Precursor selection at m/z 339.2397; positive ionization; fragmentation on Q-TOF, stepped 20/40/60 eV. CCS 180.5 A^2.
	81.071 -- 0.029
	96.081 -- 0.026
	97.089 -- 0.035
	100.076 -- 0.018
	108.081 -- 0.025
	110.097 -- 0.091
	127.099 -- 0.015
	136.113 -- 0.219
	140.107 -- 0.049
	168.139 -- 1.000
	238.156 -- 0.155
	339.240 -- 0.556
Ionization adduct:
[M+H]+
Formula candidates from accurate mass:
C17H30N4O3 (+1.9 ppm), C16H34O7 (+5.8 ppm), C17H33ClF2N2 (+7.1 ppm), C12H28F2N8O (-8.8 ppm), C13H26N10O (+9.8 ppm); 18 CHNOPSFCl formulas within 10 ppm
Provide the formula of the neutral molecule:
C17H30N4O3
Identify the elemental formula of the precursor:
C17H31N4O3+
What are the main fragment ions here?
238.156 C12H20N3O2+, 168.139 C10H18NO+, 136.113 C9H14N+
Calculate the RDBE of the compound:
5
Canonical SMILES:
C(C(=O)N1CCNC(=O)C1)N(C)C1CCCC1N1CCC(OC)C1
